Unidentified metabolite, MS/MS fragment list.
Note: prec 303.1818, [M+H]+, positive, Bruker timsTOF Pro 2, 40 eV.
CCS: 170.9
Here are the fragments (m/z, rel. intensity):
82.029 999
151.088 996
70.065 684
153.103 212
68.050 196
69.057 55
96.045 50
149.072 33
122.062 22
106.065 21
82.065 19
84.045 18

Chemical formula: C16H22N4O2
Structure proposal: CN(C)Cc1cc(OC2CCN(Cc3cocn3)C2)ccn1
